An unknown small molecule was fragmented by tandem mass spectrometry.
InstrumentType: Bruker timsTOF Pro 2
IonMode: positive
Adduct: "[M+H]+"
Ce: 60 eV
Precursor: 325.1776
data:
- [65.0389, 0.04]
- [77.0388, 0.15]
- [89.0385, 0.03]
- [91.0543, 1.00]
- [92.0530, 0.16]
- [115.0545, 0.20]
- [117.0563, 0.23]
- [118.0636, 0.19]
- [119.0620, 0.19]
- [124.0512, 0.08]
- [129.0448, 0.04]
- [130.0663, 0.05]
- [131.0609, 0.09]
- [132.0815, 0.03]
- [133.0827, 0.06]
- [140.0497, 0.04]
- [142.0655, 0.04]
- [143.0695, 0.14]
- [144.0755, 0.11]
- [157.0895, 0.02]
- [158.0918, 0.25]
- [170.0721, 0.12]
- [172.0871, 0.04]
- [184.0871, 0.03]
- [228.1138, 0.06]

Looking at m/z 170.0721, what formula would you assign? C10H8N3+. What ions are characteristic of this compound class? 91.0543 = benzyl/tropylium, 77.0388 = phenyl. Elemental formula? C17H20N6O. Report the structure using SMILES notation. Cc1nc(C(=O)Nc2cnn(C)c2)nn1-c1ccccc1C(C)C. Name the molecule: 5-methyl-N-(1-methyl-1H-pyrazol-4-yl)-1-[2-(propan-2-yl)phenyl]-1H-1,2,4-triazole-3-carboxamide.
